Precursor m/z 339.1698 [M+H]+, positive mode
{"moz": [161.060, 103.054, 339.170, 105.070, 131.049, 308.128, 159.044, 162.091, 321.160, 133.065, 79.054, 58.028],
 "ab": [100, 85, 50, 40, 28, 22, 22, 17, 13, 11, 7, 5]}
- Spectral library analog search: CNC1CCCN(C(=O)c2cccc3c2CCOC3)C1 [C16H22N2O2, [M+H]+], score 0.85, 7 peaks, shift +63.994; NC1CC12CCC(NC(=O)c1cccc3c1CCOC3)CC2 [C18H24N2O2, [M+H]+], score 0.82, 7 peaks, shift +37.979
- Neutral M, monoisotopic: 338.1630
- State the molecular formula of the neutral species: C20H22N2O3
- Proposed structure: CNC(=O)c1cccc(CCNC(=O)c2cccc3c2CCOC3)c1
- MS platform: Orbitrap ID-X
- CE: stepped or merged NCE 15/20/60
